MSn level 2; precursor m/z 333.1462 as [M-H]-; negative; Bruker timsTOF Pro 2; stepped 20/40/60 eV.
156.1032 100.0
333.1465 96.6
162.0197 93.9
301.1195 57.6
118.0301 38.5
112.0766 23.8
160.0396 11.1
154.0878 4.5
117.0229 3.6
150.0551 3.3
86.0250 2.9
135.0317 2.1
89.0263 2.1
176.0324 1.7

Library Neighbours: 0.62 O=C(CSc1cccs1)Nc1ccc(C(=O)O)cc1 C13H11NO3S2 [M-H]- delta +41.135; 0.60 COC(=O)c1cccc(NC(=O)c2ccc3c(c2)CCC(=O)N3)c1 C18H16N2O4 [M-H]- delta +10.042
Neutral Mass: 334.1529
Formula: C17H22N2O5
Fragments: 301.1195 C16H17N2O4-; 162.0197 C8H4NO3-; 160.0396 C9H6NO2-; 156.1032 C8H14NO2-; 154.0878 C8H12NO2-; 118.0301 C7H4NO-; 117.0229 C7H3NO-; 112.0766 C6H10NO-
Neutral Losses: CH4O (methanol) to 301.1195
Name: 2-(2-oxoazepan-1-yl)ethyl 3-[(methoxycarbonyl)amino]benzoate
Smiles: COC(=O)Nc1cccc(C(=O)OCCN2CCCCCC2=O)c1
